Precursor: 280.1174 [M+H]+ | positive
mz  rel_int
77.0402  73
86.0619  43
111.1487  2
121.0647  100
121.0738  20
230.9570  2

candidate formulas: C14H17NO5 (-2.0 ppm), C10H13F4N5 (-2.1 ppm), C9H17F4NO4 (+2.7 ppm), C18H17NS (+7.0 ppm), C7H15ClFN9 (-7.8 ppm); 21 CHNOPSFCl formulas within 10 ppm
formula: C14H17NO5
smiles: CC(Oc1ccccc1)C(=O)N1CCOCC1C(=O)O
instrument: Bruker timsTOF Pro 2
collision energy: stepped 20/40/60 eV
ccs: 160.3
